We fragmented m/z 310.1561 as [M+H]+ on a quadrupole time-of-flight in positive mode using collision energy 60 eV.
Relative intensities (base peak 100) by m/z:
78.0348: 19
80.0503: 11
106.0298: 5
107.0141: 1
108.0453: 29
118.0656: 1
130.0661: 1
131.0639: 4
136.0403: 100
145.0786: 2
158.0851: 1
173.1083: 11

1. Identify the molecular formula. C18H19N3O2
2. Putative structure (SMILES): C1CN(C(=O)c2cccn(C)c2=O)c2ccccc2N1C1CC1
